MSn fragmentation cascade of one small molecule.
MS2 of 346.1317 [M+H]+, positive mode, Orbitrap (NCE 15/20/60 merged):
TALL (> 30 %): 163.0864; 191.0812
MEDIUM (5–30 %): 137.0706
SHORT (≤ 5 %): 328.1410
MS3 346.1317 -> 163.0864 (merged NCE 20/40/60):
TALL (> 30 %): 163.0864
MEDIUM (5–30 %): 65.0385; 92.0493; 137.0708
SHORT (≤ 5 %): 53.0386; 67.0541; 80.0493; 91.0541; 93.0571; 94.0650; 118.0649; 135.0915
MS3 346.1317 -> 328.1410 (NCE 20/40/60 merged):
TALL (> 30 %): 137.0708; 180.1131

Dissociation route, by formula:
C18H21ClN3O2+ -(C9H10ClNO)-> C9H11N2O+
FORMULA: C18H20ClN3O2
SMILES: CC(C(=O)NCCc1ccc(Cl)cc1)n1nc2c(cc1=O)CCC2
